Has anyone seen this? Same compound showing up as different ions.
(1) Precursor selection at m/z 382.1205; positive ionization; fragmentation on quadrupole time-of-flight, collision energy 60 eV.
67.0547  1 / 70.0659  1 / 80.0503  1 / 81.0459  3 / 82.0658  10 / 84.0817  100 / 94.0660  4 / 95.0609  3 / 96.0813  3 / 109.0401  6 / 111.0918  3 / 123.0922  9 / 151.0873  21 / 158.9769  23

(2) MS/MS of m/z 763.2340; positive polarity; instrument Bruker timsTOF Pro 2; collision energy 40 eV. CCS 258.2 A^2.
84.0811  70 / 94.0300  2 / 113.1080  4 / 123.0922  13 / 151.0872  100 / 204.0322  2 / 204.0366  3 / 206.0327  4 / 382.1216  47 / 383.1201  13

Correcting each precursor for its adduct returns 381.1132 from 382.1205 as [M+H]+, 381.1134 from 763.2340 as [2M+H]+.
- Neutral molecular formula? C17H21Cl2N5O
- What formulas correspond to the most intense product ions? from the [2M+H]+ precursor, 84.0811 C5H10N+
- Suggested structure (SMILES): c1(C(=O)NC(C)Cc2c(Cl)cccc2Cl)cn(CC2CCCN2)nn1
